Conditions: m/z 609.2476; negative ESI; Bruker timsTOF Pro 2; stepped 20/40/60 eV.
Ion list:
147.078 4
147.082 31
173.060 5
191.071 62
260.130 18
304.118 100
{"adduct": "[2M-H]-", "precursor_ion": "C32H37N2O10-", "fragments": "304.118 C16H18NO5-, 260.130 C15H18NO3-, 173.060 C11H9O2-, 147.082 C10H11O-", "formula": "C16H19NO5", "rdbe": "8", "groups": "carboxylic acid, amide, benzene ring, morpholine", "smiles": "Cc1cc2c(cc1C)OC(C(=O)N1CCOCC1C(=O)O)C2", "name": "4-(5,6-dimethyl-2,3-dihydro-1-benzofuran-2-carbonyl)morpholine-3-carboxylic acid"}
